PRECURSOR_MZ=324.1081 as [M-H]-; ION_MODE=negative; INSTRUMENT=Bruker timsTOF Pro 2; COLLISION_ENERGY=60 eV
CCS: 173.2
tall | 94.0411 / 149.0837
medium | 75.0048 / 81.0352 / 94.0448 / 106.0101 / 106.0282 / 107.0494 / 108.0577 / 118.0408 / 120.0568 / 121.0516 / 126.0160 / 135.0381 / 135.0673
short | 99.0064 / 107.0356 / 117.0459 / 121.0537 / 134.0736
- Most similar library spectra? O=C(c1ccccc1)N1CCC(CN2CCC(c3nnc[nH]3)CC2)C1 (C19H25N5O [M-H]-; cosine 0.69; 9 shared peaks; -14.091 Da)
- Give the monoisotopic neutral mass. 325.1150
- Which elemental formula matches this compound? C14H14F3N5O
- Fragment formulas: 149.0837 C7H9N4-, 126.0160 C6H2F2N-, 120.0568 C6H6N3-, 106.0101 C6HFN-, 94.0411 C4H4N3-
- Name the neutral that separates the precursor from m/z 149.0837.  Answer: C7H4F3NO
- Deduced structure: O=C(c1ncccc1C(F)(F)F)N1CCCC(c2nnc[nH]2)C1
- Library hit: 2-[3-(4H-1,2,4-triazol-3-yl)piperidine-1-carbonyl]-3-(trifluoromethyl)pyridine
